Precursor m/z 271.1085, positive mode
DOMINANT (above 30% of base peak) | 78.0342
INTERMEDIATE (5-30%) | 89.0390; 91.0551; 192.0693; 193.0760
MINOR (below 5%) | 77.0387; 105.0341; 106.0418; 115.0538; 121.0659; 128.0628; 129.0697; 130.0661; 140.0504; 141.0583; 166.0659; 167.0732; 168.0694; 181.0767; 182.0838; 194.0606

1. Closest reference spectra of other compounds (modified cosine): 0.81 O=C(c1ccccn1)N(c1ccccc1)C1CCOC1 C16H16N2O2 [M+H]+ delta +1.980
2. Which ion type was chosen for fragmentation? [M+H]+
3. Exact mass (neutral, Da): 270.1004
4. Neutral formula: C15H14N2O3
5. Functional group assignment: ester; amide; methoxy; benzene ring; pyridine
6. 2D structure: c1(C(=O)OC)ccc(C)c(NC(=O)c2ccccn2)c1
7. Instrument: Bruker timsTOF Pro 2
8. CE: 60 eV
9. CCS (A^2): 165.3
